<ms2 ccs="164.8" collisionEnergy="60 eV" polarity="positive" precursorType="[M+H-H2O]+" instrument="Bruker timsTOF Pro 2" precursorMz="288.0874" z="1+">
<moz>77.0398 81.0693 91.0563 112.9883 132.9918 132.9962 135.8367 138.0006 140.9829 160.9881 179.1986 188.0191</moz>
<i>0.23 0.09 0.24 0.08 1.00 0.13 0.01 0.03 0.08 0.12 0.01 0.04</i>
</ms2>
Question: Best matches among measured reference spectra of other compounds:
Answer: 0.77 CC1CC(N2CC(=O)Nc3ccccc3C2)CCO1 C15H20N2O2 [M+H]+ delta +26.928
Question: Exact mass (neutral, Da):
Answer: 305.0897
Question: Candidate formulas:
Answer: C8H21ClN3O5P (-0.2 ppm), C13H17F2NO3S (+3.2 ppm), C11H14F3N5S (-5.0 ppm); 44 CHNOPSFCl formulas within 10 ppm
Question: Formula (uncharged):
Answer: C13H17F2NO3S
Question: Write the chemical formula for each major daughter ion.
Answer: 160.9881 C6H3F2OS+; 138.0006 C6H4NOS+; 132.9918 C5H3F2S+; 81.0693 C6H9+
Question: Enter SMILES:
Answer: O=C(NCCC1(O)CCOCC1)c1ccsc1C(F)F
